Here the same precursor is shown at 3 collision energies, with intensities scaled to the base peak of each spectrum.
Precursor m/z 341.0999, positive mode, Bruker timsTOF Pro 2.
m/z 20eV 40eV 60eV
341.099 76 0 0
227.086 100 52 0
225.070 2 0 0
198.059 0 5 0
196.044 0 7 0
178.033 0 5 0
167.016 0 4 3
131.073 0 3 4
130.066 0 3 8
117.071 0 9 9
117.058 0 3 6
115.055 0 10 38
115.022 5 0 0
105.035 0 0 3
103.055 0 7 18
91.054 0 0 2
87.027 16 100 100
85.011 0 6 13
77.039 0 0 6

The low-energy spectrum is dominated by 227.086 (C10H15N2O2S+), the high-energy spectrum by 87.027 (C4H7S+).
adduct: [M+H]+
fragments: 227.086 C10H15N2O2S+, 115.055 C9H7+, 103.055 C8H7+, 87.027 C4H7S+, 85.011 C4H5S+
formula: C15H20N2O3S2
smiles: CNS(=O)(=O)c1cccc2c1CCN(C(=O)C1CCSC1)C2
